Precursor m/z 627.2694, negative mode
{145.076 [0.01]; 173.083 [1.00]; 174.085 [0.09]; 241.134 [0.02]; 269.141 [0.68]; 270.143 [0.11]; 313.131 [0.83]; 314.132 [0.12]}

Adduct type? [2M-H]-. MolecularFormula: C16H18N4O3. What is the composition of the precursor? C32H35N8O6-. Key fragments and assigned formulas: 313.131 C16H17N4O3-; 269.141 C15H17N4O-; 173.083 C9H9N4-. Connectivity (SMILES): C1CC(C(=O)Nc2ccc(-c3nc(C)n[nH]3)cc2)CC1C(=O)O. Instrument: Bruker timsTOF Pro 2. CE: 60 eV. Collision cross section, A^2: 252.4.
